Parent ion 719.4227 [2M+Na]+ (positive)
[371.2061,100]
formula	C18H28N4O3
instrument	Bruker timsTOF Pro 2
collision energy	40 eV
ccs	264.6
